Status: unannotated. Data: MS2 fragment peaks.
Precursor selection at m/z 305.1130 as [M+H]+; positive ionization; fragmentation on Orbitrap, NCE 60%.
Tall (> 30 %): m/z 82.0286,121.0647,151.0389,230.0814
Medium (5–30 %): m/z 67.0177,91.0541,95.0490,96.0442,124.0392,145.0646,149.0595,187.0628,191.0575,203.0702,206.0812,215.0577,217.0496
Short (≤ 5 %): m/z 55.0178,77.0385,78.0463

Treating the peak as [M+H]+ leaves a neutral of 305.1130 - 1.0073 = 304.1057 Da.
Against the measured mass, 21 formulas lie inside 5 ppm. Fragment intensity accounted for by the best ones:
C13H18F2N2O2S +0.1 ppm, 97%
C15H16N2O5 -0.7 ppm, 100%
C10H17ClN6O3 +2.2 ppm, 97%
C9H17N6O4P +2.7 ppm, 100%
C12H17FN2O6 -4.4 ppm, 71%
Rather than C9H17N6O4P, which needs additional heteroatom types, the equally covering C15H16N2O5 is selected (-0.7 ppm, RDBE 9).
Diagnostic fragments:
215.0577 C12H9NO3+, loss of C3H8NO2
151.0389 C8H7O3+, loss of C7H10N2O2
149.0595 C9H9O2+, loss of C6H8N2O3
124.0392 C6H6NO2+, loss of C9H11NO3
121.0647 C8H9O+, loss of C7H8N2O4
95.0490 C6H7O+, loss of C9H10N2O4
91.0541 C7H7+, loss of C8H10N2O5
78.0463 C6H6+, loss of C9H11N2O5
77.0385 C6H5+, loss of C9H12N2O5; phenyl
Bond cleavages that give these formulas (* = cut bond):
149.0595 *c1cc(OC)ccc1C(C)=O
121.0647 *c1ccc(C(C)=O)c(*)c1
The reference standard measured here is 6-(2-acetyl-5-methoxyphenoxy)-1,3-dimethyl-2,4(1H,3H)-pyrimidinedione, C15H16N2O5, c1(Oc2cc(=O)n(C)c(=O)n2C)cc(OC)ccc1C(C)=O.
